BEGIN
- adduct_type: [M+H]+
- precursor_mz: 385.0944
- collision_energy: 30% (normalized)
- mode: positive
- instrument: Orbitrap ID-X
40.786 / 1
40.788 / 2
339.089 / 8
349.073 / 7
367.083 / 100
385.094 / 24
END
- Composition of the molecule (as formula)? C18H13FN4O5
- Note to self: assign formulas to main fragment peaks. 367.083 C18H12FN4O4+; 349.073 C18H10FN4O3+; 339.089 C17H12FN4O3+
- Functional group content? carboxylic acid; phenol; aniline nitrogen; benzene ring; pyrimidine; aryl fluoride
- 2D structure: O=C(O)c1ccc(Nc2nc(Nc3ccc(O)c(C(=O)O)c3)ncc2F)cc1
